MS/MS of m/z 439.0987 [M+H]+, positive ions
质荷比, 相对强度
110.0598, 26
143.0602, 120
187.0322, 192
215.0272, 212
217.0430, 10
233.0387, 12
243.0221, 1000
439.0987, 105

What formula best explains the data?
C22H19ClN4O2S
Name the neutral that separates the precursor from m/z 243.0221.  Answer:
C10H13ClN2
Sum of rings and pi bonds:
15
Annotated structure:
Cc1ccc2nc3sc(C(=O)N4CCN(c5cccc(Cl)c5)CC4)cc3c(=O)n2c1
Instrument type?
Orbitrap ID-X
Which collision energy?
stepped or merged NCE 20/30/60
